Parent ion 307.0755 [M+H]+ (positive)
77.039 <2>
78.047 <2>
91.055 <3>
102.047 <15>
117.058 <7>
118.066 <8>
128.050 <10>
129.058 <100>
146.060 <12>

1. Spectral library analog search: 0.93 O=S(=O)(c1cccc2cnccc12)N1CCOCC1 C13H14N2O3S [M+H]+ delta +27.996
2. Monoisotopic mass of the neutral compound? 306.0674
3. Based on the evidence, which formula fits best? C14H14N2O4S
4. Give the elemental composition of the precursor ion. C14H15N2O4S+
5. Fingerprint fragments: 77.039 = phenyl
6. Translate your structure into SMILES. O=C(O)C1CCN(S(=O)(=O)c2cccc3cnccc23)C1
7. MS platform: Bruker timsTOF Pro 2
8. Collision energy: 60 eV
9. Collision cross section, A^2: 167.5
